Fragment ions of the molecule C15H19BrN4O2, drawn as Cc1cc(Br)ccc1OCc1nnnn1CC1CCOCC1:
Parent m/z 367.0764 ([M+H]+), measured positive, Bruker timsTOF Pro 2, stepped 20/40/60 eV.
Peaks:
DOMINANT (>30%): [99.0811 367.0768]
INTERMEDIATE (5-30%): [81.0708 168.9654 185.9677 198.9759 269.0042]
MINOR (<5%): [79.0553 85.0514 107.0498 147.0681 225.9859]
Ion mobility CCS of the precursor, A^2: 183.9
